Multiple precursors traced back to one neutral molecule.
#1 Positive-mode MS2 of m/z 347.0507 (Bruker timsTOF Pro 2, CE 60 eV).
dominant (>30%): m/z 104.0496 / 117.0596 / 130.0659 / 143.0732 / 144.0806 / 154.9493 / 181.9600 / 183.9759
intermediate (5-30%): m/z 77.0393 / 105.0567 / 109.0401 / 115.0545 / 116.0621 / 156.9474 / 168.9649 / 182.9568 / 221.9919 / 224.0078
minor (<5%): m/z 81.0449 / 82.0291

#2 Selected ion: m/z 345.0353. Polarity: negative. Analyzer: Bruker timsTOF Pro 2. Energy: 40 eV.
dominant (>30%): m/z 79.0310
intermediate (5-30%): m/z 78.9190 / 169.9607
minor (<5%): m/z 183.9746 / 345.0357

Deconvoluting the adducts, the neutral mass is 346.0434 from 347.0507 as [M+H]+; 346.0426 from 345.0353 as [M-H]-.
{"formula": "C15H15BrN4O", "fragments": "from the [M-H]- precursor, 183.9746 C7H7BrN-, 169.9607 C6H5BrN-, 79.0310 C4H3N2-, 78.9190 Br-", "smiles": "O=C(NC1CCN(c2ccc(Br)cc2)C1)c1ccnnc1"}
